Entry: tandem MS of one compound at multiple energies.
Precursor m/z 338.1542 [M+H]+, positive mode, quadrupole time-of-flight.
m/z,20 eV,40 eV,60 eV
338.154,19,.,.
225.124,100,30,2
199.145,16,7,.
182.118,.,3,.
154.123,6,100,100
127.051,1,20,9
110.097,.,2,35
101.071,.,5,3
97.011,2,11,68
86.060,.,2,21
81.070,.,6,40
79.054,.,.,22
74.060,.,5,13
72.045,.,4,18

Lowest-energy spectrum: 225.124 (C11H17N2O3+) on top. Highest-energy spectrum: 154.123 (C9H16NO+) on top.
1. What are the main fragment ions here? 225.124 C11H17N2O3+; 199.145 C10H19N2O2+; 154.123 C9H16NO+; 127.051 C5H7N2O2+; 110.097 C7H12N+; 97.011 C5H5S+; 86.060 C4H8NO+; 81.070 C6H9+
2. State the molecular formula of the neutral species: C16H23N3O3S
3. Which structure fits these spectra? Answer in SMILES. O=C(CN1CCOC2CCCCC21)NC(=O)NCc1cccs1
